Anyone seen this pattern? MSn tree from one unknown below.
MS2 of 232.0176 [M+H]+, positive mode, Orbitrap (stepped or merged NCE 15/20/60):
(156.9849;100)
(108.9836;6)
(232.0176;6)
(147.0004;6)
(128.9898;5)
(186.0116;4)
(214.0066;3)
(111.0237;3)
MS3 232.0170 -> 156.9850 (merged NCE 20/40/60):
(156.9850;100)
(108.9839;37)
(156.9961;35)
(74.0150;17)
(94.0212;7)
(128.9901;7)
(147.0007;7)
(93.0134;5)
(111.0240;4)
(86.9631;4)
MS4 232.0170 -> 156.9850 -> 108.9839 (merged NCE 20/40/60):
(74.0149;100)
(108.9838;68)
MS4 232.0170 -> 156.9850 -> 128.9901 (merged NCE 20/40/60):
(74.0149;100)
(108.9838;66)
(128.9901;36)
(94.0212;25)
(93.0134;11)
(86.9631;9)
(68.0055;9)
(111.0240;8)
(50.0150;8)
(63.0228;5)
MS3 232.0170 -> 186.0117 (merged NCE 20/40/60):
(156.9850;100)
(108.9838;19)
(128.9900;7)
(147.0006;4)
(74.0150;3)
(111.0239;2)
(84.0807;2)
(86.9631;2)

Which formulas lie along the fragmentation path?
C9H8ClFNO3+ -(C2H5NO2)-> C7H3ClFO+ -(CHFO)-> C6H2Cl+
C9H8ClFNO3+ -(C2H5NO2)-> C7H3ClFO+ -(CO)-> C6H3ClF+
C9H8ClFNO3+ -(CH2O2)-> C8H6ClFNO+
Which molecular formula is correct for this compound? C9H7ClFNO3
Please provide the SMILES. O=C(O)CNC(=O)c1c(F)cccc1Cl
